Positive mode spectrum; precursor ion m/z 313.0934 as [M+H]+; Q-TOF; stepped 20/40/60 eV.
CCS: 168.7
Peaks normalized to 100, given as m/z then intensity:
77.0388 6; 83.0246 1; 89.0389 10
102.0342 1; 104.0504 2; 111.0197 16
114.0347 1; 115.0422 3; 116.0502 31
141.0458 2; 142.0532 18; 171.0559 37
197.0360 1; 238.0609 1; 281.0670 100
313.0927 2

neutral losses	CH4O (methanol) to 281.0670
formula	C15H12N4O4
smiles	COC(=O)c1cc(C(=O)Nc2ccon2)n(-c2ccccc2)n1
